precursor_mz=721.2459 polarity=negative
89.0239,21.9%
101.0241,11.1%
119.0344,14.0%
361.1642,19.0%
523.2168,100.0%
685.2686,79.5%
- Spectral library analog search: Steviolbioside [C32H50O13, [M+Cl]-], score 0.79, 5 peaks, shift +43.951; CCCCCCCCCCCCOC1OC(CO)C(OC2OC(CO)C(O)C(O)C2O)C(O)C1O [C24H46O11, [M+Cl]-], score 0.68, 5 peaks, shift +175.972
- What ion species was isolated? [M+Cl]-
- What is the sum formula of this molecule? C32H46O16
- What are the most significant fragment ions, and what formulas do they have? 685.2686 C32H45O16-; 119.0344 C4H7O4-; 89.0239 C3H5O3-
- Rings/DBs: 10
- Which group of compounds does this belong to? Lignan glycosides
- Molecular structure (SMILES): C(c1ccc(O)c(OC)c1)C(COC1OC(CO)C(O)C(O)C1O)C(COC1OC(CO)C(O)C(O)C1O)Cc1ccc(O)c(OC)c1
- What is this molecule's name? Secoisolariciresinol diglucoside
- Organisms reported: Linum usitatissimum
- MS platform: Orbitrap ID-X
- Which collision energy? 30% (normalized)
